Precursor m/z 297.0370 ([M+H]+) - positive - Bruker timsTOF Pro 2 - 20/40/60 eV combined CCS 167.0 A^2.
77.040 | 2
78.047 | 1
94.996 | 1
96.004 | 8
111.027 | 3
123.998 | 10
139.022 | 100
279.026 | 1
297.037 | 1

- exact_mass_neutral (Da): 296.0289
- Top-ranked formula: C12H12N2O3S2
- Deduced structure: CCc1ccc(C(=O)NCc2nc(C(=O)O)cs2)s1
- Proper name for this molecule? 2-{[(5-ethylthiophen-2-yl)formamido]methyl}-1,3-thiazole-4-carboxylic acid
